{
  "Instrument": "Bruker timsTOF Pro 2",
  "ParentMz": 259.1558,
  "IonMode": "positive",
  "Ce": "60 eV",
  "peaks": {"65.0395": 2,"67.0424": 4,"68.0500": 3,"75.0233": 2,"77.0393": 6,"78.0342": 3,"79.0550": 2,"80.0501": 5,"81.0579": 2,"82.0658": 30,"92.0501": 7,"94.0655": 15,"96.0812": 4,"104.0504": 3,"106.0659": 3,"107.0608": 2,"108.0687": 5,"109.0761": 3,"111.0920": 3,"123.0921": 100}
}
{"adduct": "[M+H]+", "precursor_ion": "C14H19N4O+", "diagnostic_ions": "77.0393 = phenyl", "formula": "C14H18N4O", "rdbe": "8", "groups": "amide; aniline nitrogen; benzene ring; pyrazole", "smiles": "Cc1nn(C)c(C)c1CNc1cccc(C(N)=O)c1"}
